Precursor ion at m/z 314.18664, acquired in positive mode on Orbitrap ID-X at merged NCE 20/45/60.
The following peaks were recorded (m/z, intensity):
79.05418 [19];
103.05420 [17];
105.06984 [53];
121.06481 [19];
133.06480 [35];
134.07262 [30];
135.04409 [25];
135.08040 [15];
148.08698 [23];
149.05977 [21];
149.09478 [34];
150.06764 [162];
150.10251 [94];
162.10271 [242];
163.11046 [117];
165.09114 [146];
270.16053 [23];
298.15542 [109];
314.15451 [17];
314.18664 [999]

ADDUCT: [M+H]+
FORMULA: C18H23N3O2
NAME: N-[2-(3,4-dimethoxyphenyl)ethyl]-2-methyl-5H,6H,7H-cyclopenta[d]pyrimidin-4-amine
SMILES: COc1ccc(CCNc2nc(C)nc3c2CCC3)cc1OC
